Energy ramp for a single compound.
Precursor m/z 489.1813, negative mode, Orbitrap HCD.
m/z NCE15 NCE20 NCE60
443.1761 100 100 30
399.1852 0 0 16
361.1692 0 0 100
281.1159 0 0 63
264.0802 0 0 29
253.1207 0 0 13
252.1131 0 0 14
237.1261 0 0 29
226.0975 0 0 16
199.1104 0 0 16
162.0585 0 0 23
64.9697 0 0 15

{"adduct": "[M+HCOO]-", "fragments": "443.1761 C22H27N4O4S-, 399.1852 C21H27N4O2S-, 264.0802 C12H14N3O2S-, 252.1131 C15H14N3O-, 226.0975 C13H12N3O-, 64.9697 HO2S-", "formula": "C22H28N4O4S", "smiles": "C1(=O)CCC(=O)n2nc(CC)c(-c3ccc(C)c(S(=O)(=O)N4CCCCCC4)c3)c2N1", "name": "3-[3-(AZEPANE-1-SULFONYL)-4-METHYLPHENYL]-2-ETHYL-4H,5H,6H,7H,8H-PYRAZOLO[1,5-A][1,3]DIAZEPINE-5,8-DIONE"}
